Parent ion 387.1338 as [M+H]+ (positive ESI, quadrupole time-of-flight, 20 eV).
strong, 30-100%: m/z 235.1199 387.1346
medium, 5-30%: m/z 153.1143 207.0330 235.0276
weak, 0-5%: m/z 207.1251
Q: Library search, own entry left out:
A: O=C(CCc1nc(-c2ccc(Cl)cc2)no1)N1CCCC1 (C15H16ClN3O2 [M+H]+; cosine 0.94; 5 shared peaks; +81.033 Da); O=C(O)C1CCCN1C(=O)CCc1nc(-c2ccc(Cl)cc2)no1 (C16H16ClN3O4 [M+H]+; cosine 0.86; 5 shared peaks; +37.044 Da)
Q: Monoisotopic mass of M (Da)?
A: 386.1258
Q: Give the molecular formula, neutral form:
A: C18H19ClN6O2
Q: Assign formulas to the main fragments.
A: 235.0276 C11H8ClN2O2+; 207.0330 C10H8ClN2O+; 153.1143 C7H13N4+
Q: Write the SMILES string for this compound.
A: C(CC(=O)N1CCC(c2nnc[nH]2)CC1)c1nc(-c2ccc(Cl)cc2)no1
